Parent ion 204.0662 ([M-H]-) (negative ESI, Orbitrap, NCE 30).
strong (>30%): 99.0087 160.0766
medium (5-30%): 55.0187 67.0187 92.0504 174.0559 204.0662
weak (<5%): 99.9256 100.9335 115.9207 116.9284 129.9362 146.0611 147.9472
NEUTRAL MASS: 205.0739
FORMULA: C11H11NO3
FRAGMENTS: 174.0559 C10H8NO2-, 160.0766 C10H10NO-, 99.0087 C4H3O3-, 92.0504 C6H6N-, 67.0187 C4H3O-
NEUTRAL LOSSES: CH2O (formaldehyde) to 174.0559, CO2 (carbon dioxide) to 160.0766
SMILES: O=C(O)C1CC(=O)N(c2ccccc2)C1
